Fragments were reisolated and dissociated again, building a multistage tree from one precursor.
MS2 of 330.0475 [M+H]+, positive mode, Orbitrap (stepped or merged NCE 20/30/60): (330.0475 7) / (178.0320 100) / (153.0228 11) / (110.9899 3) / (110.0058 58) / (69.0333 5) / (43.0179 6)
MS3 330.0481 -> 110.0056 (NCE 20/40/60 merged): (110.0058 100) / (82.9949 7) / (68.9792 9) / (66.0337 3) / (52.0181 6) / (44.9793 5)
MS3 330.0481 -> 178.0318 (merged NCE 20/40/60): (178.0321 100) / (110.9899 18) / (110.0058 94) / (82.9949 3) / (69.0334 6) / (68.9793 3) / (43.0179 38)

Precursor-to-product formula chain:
C14H12N5OS2+ -(C9H8N4OS)-> C5H4NS+
C14H12N5OS2+ -(C5H4N4S)-> C9H8NOS+
Formula	C14H11N5OS2
Smiles	Cc1oc(-c2cccs2)nc1CSc1ncnc2nc[nH]c12
